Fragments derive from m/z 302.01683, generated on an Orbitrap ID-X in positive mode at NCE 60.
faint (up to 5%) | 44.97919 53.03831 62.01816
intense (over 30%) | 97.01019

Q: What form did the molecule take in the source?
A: [M+H]+
Q: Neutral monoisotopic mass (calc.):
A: 301.0095
Q: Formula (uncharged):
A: C13H13Cl2NOS
Q: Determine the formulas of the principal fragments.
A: 97.01019 C5H5S+
Q: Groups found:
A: methoxy; secondary amine; benzene ring; thiophene; aryl chloride
Q: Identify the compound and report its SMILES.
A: COc1c(Cl)cc(Cl)cc1CNCc1cccs1
